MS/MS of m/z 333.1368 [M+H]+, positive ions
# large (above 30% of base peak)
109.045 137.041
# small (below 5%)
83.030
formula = C16H17FN4O3
precursor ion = C16H18FN4O3+
diagnostic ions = 109.045 = fluorobenzyl
smiles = Cc1c(F)cccc1C(=O)N1CC2COCC2(c2nnc(N)o2)C1
instrument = Bruker timsTOF Pro 2
collision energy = 40 eV
